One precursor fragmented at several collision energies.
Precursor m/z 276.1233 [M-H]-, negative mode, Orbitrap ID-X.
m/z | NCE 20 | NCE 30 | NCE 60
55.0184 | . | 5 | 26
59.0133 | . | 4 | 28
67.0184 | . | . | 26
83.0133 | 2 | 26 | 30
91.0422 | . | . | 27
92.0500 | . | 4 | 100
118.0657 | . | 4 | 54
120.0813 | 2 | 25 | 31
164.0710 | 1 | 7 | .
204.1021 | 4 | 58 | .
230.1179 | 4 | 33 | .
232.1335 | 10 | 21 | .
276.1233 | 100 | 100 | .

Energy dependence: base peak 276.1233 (C15H18NO4-) at low CE -> 92.0500 (C6H6N-) at high CE.
Deduce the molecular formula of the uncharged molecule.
C15H19NO4
Structure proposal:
CCOC1CC1C(=O)Nc1ccc(CCC(=O)O)cc1
